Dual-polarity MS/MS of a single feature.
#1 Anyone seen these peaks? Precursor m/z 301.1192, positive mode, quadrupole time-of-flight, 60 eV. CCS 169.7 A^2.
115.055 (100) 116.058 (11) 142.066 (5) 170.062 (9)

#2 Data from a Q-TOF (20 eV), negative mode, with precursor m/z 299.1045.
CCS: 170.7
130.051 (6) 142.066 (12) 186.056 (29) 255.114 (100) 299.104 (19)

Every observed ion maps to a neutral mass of 300.1119 from 301.1192 as [M+H]+; 300.1118 from 299.1045 as [M-H]-.
Question: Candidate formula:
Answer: C16H16N2O4
Question: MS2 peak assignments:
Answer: from the [M-H]- precursor, 255.114 C15H15N2O2-, 142.066 C10H8N-, 130.051 C5H8NO3-
Question: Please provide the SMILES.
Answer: O=C(O)C1COCCN1C(=O)c1ccc(-c2ccccc2)[nH]1
